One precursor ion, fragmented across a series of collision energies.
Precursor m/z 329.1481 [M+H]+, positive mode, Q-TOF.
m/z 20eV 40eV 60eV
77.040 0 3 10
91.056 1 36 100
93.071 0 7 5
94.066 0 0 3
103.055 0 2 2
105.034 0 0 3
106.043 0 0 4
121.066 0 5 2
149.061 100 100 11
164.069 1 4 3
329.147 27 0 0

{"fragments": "149.061 C9H9O2+", "formula": "C16H19F3N2O2", "smiles": "COc1cccc(C(=O)NCC23CNCC2(C(F)(F)F)C3)c1C"}
